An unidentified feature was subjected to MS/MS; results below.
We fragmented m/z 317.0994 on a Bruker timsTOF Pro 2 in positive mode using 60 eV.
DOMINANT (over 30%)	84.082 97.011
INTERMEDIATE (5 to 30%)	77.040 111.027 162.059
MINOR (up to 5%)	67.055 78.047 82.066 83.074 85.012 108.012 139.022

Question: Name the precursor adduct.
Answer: [M+H]+
Question: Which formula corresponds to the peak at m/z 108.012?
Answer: C2H6NO2S+
Question: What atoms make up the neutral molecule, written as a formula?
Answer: C13H20N2O3S2
Question: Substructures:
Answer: amide; sulfonamide; pyrrolidine; thiophene
Question: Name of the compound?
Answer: N-{[(2R)-1-methanesulfonylpyrrolidin-2-yl]methyl}-3-(thiophen-3-yl)propanamide
Question: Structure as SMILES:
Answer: N1(S(C)(=O)=O)CCCC1CNC(=O)CCc1ccsc1
